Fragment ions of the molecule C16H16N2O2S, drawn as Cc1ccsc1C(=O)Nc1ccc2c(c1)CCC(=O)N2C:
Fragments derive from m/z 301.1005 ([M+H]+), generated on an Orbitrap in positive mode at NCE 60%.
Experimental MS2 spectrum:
301.101 2 <C16H17N2O2S+>;
203.082 5 <C11H11N2O2+>;
175.087 6 <C10H11N2O+>;
161.071 7 <C9H9N2O+>;
147.092 3 <C9H11N2+>;
136.076 3;
125.006 100 <C6H5OS+>;
99.026 3 <C5H7S+>;
97.011 3 <C5H5S+>
